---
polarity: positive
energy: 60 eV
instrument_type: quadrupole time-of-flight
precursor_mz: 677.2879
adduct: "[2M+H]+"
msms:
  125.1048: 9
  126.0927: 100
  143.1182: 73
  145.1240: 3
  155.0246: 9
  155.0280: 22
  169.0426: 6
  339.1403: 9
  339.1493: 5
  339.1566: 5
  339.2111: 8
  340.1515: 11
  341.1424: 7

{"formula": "C17H23ClN2O3", "precursor_ion": "C34H47Cl2N4O6+", "fragments": "169.0426 C9H10ClO+; 143.1182 C7H15N2O+; 126.0927 C7H12NO+", "smiles": "COc1ccc(CCC(=O)N2CCC(CC(N)=O)CC2)cc1Cl", "name": "2-{1-[3-(3-chloro-4-methoxyphenyl)propanoyl]piperidin-4-yl}acetamide"}
